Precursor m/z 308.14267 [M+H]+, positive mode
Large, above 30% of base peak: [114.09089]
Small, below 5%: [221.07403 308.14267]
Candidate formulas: C15H21N3O2S (-0.2 ppm), C10H22ClN7S (+2.6 ppm), C12H19F2N3O4 (+3.4 ppm); 15 CHNOPSFCl formulas within 5 ppm. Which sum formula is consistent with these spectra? C15H21N3O2S. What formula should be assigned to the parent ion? C15H22N3O2S+. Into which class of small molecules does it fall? Organoheterocyclic compounds > Benzimidazoles. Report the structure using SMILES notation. CCOc1ccc2nc(SCCN3CCOCC3)[nH]c2c1. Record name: Fabomotizole. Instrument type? Orbitrap ID-X. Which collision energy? NCE 20%.
